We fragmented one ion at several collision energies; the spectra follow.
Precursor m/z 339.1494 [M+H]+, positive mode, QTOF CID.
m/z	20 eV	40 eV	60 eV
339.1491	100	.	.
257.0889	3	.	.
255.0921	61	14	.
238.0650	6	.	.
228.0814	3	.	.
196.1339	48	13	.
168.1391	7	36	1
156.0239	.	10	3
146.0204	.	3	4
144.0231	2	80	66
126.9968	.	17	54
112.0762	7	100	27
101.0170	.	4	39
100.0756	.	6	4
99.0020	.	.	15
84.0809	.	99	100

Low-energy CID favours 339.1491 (C15H23N4O3S+), whereas high-energy CID favours 84.0809 (C5H10N+).
Top-ranked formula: C15H22N4O3S
Tentative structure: CC(C)(C)C(=O)N1CCCC(C(=O)Nc2ncc(C(N)=O)s2)C1
